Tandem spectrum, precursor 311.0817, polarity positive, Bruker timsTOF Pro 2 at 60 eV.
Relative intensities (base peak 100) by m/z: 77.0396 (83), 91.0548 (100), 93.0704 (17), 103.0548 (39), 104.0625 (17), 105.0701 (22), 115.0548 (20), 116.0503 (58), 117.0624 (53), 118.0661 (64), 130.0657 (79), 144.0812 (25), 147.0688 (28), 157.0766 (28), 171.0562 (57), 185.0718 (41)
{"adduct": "[M+H]+", "formula": "C12H14N4O4S", "fragments": "130.0657 C9H8N+; 118.0661 C8H8N+; 116.0503 C8H6N+; 91.0548 C7H7+; 77.0396 C6H5+", "diagnostic_ions": "77.0396 = phenyl", "rdbe": "8", "smiles": "Cc1cc(NS(=O)(=O)c2cnnn2C)c(C(=O)O)cc1C", "name": "4,5-dimethyl-2-(1-methyl-1H-1,2,3-triazole-5-sulfonamido)benzoic acid"}
